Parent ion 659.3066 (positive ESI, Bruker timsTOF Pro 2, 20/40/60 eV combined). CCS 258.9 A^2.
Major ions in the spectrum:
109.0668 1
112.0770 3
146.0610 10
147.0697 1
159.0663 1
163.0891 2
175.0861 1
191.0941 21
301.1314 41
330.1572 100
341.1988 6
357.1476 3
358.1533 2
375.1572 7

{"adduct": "[2M+H]+", "formula": "C16H19N5O3", "smiles": "COc1cccc(-n2cc(NC(=O)C3(C)CCC(=O)NC3)nn2)c1"}
